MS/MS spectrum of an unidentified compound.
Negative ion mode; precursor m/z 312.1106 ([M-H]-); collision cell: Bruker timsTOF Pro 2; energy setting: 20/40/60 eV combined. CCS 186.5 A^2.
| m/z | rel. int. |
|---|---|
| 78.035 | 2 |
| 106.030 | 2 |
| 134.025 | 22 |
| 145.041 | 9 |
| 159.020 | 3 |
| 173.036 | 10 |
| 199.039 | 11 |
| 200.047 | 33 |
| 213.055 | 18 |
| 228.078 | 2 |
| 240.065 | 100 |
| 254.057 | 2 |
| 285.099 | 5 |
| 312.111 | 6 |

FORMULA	C15H15N5O3
SMILES	CNC(=O)COc1ccc(NC(=O)c2ccn(CC#N)n2)cc1
NAME	1-(cyanomethyl)-N-{4-[(methylcarbamoyl)methoxy]phenyl}-1H-pyrazole-3-carboxamide
